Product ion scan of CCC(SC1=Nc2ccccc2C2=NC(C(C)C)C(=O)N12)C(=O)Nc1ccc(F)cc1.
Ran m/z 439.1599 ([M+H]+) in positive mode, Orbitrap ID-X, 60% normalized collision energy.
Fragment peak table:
peak	peak_mz	Relative
1	55.054	21
2	72.081	73
3	83.049	22
4	110.040	44
5	131.060	5
6	138.035	17
7	159.092	6
8	161.017	24
9	163.032	3
10	173.107	3
11	177.035	8
12	178.043	46
13	190.043	27
14	198.103	3
15	217.030	2
16	218.038	76
17	218.075	16
18	232.090	100
19	244.054	2
20	260.085	27
